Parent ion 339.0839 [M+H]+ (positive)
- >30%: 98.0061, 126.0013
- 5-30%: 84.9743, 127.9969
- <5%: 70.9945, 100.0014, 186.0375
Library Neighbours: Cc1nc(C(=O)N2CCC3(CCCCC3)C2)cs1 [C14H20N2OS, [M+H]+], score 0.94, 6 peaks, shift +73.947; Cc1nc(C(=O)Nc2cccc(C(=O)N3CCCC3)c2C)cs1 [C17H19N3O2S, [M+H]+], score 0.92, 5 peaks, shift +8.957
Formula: C15H18N2O3S2
Fragments: 126.0013 C5H4NOS+; 98.0061 C4H4NS+
Smiles: CCN(C(=O)c1csc(C)n1)c1ccccc1S(=O)(=O)CC
Instrument: Bruker timsTOF Pro 2
Collision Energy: 60 eV
Ccs: 168.7
